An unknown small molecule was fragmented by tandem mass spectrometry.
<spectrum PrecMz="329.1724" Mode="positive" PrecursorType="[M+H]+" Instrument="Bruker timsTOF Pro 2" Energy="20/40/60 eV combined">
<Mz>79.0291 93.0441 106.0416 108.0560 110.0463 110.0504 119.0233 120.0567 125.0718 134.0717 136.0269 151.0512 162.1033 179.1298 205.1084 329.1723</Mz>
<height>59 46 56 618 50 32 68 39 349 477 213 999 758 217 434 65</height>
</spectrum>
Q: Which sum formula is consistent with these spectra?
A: C16H20N6O2
Q: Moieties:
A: methoxy; aniline nitrogen; urea; pyridine; piperidine; pyrimidine
Q: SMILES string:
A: n1cccnc1N1CCC(NC(=O)Nc2ccc(OC)nc2)CC1
Q: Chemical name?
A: 3-(6-methoxypyridin-3-yl)-1-[1-(pyrimidin-2-yl)piperidin-4-yl]urea
